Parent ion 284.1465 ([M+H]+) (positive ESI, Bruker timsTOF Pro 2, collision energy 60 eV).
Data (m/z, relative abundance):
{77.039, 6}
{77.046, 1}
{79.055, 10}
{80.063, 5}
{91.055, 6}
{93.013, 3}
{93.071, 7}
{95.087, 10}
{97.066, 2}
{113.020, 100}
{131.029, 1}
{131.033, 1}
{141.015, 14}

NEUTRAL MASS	283.1384
PRECURSOR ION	C15H20F2NO2+
FRAGMENTS	141.015 C7H3F2O+; 113.020 C6H3F2+; 95.087 C7H11+; 80.063 C6H8+; 79.055 C6H7+
FORMULA	C15H19F2NO2
RDBE	6
GROUPS	amide; methoxy; benzene ring; aryl fluoride
SMILES	COC1C(C)C(NC(=O)c2cc(F)cc(F)c2)C1(C)C
